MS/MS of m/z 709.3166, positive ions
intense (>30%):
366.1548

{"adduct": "[2M+Na]+", "formula": "C17H21N5O3", "fragments": "366.1548 C17H21N5NaO3+", "instrument": "Bruker timsTOF Pro 2", "collision_energy": "stepped 20/40/60 eV", "ccs": "289.9"}
